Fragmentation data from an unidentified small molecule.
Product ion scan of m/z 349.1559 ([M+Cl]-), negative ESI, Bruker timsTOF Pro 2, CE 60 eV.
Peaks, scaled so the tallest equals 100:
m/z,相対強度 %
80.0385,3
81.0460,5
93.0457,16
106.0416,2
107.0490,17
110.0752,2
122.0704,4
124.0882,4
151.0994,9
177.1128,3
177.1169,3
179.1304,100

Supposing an [M+Cl]- ion, M works out to 349.1559 - 34.9694 = 314.1865 Da.
Of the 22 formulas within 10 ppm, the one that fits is C16H22N6O (+3.1 ppm, RDBE 9).
Explained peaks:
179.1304 C9H15N4-, loss of C7H7ClN2O
151.0994 C7H11N4-, loss of C9H11ClN2O
122.0704 C6H8N3-, loss of C10H14ClN3O
93.0457 C5H5N2-, loss of C11H17ClN4O
81.0460 C4H5N2-, loss of C12H17ClN4O
With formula C16H22N6O, the structure that explains the spectrum is CCN1CCN(C(=O)Nc2cncc(C)c2)CC1c1ncc[nH]1.
